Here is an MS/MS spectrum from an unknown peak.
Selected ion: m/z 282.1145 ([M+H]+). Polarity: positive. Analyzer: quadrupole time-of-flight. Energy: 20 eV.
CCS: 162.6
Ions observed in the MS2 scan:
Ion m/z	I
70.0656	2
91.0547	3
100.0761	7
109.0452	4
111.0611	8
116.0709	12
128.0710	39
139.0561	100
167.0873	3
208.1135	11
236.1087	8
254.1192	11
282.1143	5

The [M+H]+ assignment implies a neutral mass of 282.1145 - 1.0073 = 281.1072 Da.
Q: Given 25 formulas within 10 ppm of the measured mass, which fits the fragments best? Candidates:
C14H16FNO4 +3.2 ppm, 100%
C12H18F3NOS +3.9 ppm, 66%
C12H13F2N5O -5.7 ppm, 66%
C8H17FN5O3P +6.8 ppm, 85%
C9H14F3N5O2 -9.7 ppm, 95%
Anyone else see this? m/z 254.1192 fits C13H17FNO3+ from C14H16FNO4 but nothing from C9H14F3N5O2.
Best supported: C14H16FNO4, mass error +3.2 ppm, RDBE 7.
Interpreting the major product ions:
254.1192 C13H17FNO3+, loss of carbon monoxide (CO)
236.1087 C13H15FNO2+, loss of formic acid (or H2O + CO) (CH2O2)
208.1135 C12H15FNO+, loss of C2H2O3
139.0561 C8H8FO+, loss of C6H9NO3
128.0710 C6H10NO2+, loss of C8H7FO2
116.0709 C5H10NO2+, loss of C9H7FO2
111.0611 C7H8F+, loss of C7H9NO4
Substructure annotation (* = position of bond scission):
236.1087 *CN(C(=O)COc1cc(C)ccc1F)C1CC1
139.0561 *COc1cc(C)ccc1F
128.0710 *CN(C(=O)CO*)C1CC1
116.0709 *N(CC(=O)O)C1CC1
It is 2-[N-cyclopropyl-2-(2-fluoro-5-methylphenoxy)acetamido]acetic acid, C14H16FNO4; SMILES string Cc1ccc(F)c(OCC(=O)N(CC(=O)O)C2CC2)c1.
Closely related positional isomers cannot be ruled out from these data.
